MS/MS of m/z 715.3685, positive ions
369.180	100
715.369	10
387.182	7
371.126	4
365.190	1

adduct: [2M+Na]+
formula: C19H26N2O4
rdbe: 8
instrument: Bruker timsTOF Pro 2
collision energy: 20 eV
ccs: 265.3
